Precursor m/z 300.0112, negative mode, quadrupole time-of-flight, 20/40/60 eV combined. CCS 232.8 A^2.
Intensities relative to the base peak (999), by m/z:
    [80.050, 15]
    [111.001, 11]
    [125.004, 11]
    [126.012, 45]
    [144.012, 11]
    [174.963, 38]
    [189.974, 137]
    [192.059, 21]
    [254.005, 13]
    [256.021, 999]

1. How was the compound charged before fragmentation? [M-H]-
2. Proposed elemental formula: C12H12ClNO4S
3. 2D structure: O=C(O)c1ccc(Cl)cc1S(=O)(=O)NC1C=CCC1
